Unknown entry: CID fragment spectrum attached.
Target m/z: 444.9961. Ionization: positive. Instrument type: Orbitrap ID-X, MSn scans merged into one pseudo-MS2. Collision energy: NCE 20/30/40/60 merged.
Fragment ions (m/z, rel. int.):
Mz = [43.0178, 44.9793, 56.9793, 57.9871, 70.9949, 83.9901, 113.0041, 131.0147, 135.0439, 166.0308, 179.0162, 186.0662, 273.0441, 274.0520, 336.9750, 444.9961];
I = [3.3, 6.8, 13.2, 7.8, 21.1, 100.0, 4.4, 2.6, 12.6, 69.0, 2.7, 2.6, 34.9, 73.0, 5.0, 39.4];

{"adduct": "[M+H]+", "formula": "C18H13BrN4O3S", "smiles": "C1(c2nn3c(COc4ccc(Br)cc4)nnc3s2)COc2ccccc2O1"}
